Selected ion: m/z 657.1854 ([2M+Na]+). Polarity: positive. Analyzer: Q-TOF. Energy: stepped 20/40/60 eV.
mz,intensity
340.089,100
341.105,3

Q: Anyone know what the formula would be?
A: C13H14F3N3O3
